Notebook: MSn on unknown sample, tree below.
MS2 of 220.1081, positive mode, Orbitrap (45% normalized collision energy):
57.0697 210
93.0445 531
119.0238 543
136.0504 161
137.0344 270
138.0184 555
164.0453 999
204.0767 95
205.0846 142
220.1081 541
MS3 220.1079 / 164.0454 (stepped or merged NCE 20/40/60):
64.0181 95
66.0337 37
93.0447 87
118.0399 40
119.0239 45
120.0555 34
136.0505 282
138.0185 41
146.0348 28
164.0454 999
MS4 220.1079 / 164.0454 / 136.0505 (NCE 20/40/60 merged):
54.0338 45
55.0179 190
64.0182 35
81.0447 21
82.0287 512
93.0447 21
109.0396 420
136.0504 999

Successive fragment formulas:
C11H14N3O2+, minus C4H8 gives C7H6N3O2+, minus CO gives C6H6N3O+
adduct	[M+H]+
formula	C11H13N3O2
smiles	CC(C)(C)c1nnc2ccc(C(=O)O)cn12
